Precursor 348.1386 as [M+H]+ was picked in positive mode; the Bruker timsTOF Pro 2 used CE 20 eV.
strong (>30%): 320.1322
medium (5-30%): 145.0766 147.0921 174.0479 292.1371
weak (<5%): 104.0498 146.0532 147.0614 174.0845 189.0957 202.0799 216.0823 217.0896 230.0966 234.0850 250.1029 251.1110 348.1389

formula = C15H15F2N7O
fragments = 174.0479 C6H6F2N3O+
groups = amide; benzene ring; pyrazole
smiles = CC(C(=O)Nc1cnn(CC(F)F)c1)n1nnc(-c2ccccc2)n1
